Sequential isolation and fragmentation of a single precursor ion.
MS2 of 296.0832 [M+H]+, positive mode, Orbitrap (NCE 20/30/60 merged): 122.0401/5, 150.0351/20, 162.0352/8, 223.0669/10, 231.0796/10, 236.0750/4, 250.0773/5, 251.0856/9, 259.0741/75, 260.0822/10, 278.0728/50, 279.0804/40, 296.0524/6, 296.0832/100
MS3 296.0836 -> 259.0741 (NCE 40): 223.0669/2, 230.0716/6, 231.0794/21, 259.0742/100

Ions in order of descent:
C16H11FN3O2+ -(FH2O)-> C16H9N3O+
- So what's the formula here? C16H10FN3O2
- Can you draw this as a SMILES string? c1c(F)ccc2[nH]c(O)c(-c3[nH]c4ccccc4c3N=O)c12
- Known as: 5'-fluoroindirubinoxime
